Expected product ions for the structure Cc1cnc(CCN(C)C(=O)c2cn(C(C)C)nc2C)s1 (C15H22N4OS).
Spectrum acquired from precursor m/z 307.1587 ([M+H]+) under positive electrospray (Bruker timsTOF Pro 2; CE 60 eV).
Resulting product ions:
- +++ 30-100%: 109.040
- ++ 5-30%: 82.029	126.037
- + 0-5%: 73.011
Collision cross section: 177.3
